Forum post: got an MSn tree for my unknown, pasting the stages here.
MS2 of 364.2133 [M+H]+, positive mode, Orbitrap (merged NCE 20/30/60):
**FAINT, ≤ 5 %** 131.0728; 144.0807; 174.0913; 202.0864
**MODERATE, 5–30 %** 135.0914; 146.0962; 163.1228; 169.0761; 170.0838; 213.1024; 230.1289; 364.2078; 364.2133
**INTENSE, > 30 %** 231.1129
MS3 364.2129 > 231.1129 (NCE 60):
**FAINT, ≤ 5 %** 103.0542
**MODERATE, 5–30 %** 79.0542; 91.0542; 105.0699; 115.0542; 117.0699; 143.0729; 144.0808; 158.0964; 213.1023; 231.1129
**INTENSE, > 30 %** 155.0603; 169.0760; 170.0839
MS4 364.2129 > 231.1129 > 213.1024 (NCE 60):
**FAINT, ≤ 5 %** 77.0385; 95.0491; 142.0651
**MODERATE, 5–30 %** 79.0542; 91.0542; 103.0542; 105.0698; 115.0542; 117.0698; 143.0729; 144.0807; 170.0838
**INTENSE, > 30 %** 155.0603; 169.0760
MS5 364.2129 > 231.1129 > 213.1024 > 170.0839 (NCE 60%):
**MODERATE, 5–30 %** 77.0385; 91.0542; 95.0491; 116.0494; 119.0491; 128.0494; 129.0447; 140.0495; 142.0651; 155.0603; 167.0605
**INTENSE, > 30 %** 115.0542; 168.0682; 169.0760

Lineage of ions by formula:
C21H26N5O+ -(C10H13)-> C11H13N5O+ -(H2O)-> C11H11N5+ -(HN3)-> C11H10N2+
Q: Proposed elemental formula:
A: C21H25N5O
Q: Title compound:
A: 1-[1-(3,5-dimethylphenyl)-5-methyl-1H-pyrazole-3-carbonyl]-2-(1H-pyrazol-4-yl)piperidine
Q: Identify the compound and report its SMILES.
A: Cc1cc(C)cc(-n2nc(C(=O)N3CCCCC3c3cn[nH]c3)cc2C)c1
